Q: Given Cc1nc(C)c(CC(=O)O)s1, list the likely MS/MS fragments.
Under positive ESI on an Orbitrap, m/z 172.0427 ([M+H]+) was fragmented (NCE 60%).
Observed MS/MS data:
MAJOR (30-100%): 127.0446 [C6H9NS+] / 126.0369 [C6H8NS+] / 70.9947
MODERATE (5-30%): 85.0103 / 86.0181 / 58.9947 / 42.0337 / 44.9792 / 94.0648 / 68.0491 / 53.0383
MINOR (0-5%): 112.0212 [C5H6NS+]
